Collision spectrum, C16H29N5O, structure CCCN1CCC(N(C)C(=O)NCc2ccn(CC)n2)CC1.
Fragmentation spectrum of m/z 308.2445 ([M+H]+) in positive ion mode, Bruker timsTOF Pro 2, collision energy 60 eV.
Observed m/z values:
mz, RelativeIntensity [%], label
70.066, 4.9, C4H8N+
72.082, 7.0, C4H10N+
80.051, 3.6, C5H6N+
81.046, 61.0, C4H5N2+
82.066, 18.2, C5H8N+
84.082, 46.7, C5H10N+
96.081, 7.6, C6H10N+
98.097, 25.6, C6H12N+
109.076, 52.6, C6H9N2+
111.105, 3.4, C7H13N+
124.112, 24.9, C8H14N+
126.128, 100.0, C8H16N+
